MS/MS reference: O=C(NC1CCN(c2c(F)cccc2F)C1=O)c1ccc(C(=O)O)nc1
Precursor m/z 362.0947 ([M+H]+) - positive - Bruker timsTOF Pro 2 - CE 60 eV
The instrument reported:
78.035  7
120.025  6
127.036  5 <C7H5F2+>
140.031  100 <C7H4F2N+>
142.047  43 <C7H6F2N+>
147.056  4
148.031  5
148.057  12
168.063  25 <C9H8F2N+>
195.073  6 <C10H9F2N2+>
196.058  28 <C10H8F2NO+>
211.069  7 <C10H9F2N2O+>
CCS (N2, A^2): 190.1
